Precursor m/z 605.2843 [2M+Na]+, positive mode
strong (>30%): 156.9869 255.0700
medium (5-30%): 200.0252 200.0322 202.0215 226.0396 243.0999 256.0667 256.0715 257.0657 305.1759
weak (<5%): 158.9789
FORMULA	C16H21NO4
RDBE	7
GROUPS	carboxylic acid; amide; benzene ring
NAME	rac-4-({[(1R,2S)-2-methyl-2-(propan-2-yloxy)cyclopropyl]carbamoyl}methyl)benzoic acid
SMILES	CC(C)OC1(C)CC1NC(=O)Cc1ccc(C(=O)O)cc1
INSTRUMENT	Bruker timsTOF Pro 2
COLLISION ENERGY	60 eV
CCS	238.7
